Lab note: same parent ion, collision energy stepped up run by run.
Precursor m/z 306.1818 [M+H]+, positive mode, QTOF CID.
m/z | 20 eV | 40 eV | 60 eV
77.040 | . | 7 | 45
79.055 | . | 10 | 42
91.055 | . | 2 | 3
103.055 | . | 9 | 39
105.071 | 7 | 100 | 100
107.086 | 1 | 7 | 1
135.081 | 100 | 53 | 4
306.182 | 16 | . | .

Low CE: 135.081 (C9H11O+) most intense. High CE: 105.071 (C8H9+) most intense.
1. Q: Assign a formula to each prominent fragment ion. 135.081 C9H11O+, 105.071 C8H9+, 103.055 C8H7+, 79.055 C6H7+, 77.040 C6H5+
2. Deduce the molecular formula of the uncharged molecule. C16H23N3O3
3. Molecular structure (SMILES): COc1ccc(C)cc1CN(C)CC(=O)N1CCNC(=O)C1
